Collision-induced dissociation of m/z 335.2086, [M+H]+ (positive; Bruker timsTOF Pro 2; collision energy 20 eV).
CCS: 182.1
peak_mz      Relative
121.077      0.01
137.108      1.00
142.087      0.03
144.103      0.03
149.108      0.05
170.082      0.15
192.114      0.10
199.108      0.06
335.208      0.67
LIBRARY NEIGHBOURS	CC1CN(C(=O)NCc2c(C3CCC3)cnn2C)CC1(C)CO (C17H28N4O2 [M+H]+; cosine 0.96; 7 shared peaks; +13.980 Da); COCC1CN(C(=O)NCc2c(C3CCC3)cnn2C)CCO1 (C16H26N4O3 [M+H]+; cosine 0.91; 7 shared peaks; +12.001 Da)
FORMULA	C17H26N4O3
GROUPS	carboxylic acid, urea, piperidine, pyrazole
SMILES	C(=O)(O)C1CC(C)CN(C(=O)NCc2c(C3CCC3)cnn2C)C1
